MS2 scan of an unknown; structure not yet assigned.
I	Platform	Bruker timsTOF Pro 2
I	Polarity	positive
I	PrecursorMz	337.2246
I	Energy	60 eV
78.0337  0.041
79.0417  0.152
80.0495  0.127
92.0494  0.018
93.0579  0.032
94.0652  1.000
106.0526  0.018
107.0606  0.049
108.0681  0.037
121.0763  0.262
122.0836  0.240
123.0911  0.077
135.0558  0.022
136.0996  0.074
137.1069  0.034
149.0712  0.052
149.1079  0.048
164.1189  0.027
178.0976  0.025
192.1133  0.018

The [M+H]+ assignment implies a neutral mass of 337.2246 - 1.0073 = 336.2173 Da.
Of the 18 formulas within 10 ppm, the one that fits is C17H28N4O3 (+3.5 ppm, RDBE 6).
Formulas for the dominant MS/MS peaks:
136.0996 C8H12N2+, loss of C9H17N2O3
123.0911 C7H11N2+, loss of C10H18N2O3
122.0836 C7H10N2+, loss of C10H19N2O3
121.0763 C7H9N2+, loss of C10H20N2O3
94.0652 C6H8N+, loss of C11H21N3O3
80.0495 C5H6N+, loss of C12H23N3O3
79.0417 C5H5N+, loss of C12H24N3O3
Note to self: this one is CCOCC(O)CN1CCN(C(=O)c2ccnc(N(C)C)c2)CC1, C17H28N4O3.
